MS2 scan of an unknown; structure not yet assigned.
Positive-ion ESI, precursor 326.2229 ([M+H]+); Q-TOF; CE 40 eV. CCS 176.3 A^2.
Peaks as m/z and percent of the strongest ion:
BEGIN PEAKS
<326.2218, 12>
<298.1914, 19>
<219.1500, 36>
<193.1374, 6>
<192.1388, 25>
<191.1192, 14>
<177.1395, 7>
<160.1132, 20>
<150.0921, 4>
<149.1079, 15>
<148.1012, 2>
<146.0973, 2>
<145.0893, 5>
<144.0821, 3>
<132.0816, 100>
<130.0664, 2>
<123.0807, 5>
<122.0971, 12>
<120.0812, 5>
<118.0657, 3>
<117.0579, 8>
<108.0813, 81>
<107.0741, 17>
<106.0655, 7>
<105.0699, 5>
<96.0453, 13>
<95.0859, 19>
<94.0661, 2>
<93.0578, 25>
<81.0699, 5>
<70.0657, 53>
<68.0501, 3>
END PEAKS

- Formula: C20H27N3O
- Compound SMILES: CN(c1ccccc1)C1CCN(C(=O)CC2(C#N)CCCCC2)C1
